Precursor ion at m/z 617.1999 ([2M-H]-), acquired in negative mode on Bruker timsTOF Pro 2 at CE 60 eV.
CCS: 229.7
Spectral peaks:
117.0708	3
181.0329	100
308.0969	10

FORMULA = C15H19NO4S
FRAGMENTS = 308.0969 C15H18NO4S-; 181.0329 C9H9O2S-
GROUPS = carboxylic acid; sulfonamide; benzene ring; pyrrolidine
NAME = 1-(2,3-dihydro-1H-indene-5-sulfonyl)-3-methylpyrrolidine-2-carboxylic acid
SMILES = C1Cc2ccc(S(=O)(=O)N3CCC(C)C3C(=O)O)cc2C1
